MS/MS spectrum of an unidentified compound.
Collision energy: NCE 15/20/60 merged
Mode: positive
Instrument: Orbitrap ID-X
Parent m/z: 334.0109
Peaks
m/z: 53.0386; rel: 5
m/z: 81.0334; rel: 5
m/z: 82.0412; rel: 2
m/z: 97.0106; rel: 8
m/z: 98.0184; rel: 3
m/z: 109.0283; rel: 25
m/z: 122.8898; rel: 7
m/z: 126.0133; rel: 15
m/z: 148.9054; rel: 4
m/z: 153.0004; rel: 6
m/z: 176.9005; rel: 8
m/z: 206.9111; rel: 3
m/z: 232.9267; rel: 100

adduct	[M+H]+
neutral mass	333.0034
precursor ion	C12H17BrNO3S+
fragments	232.9267 C7H6BrO2S+, 126.0133 C6H6OS+, 97.0106 C5H5S+
formula	C12H16BrNO3S
rdbe	5
groups	secondary amine; thiophene; aryl bromide
smiles	Brc1sc(CNCC2CCOC2)c2c1OCCO2
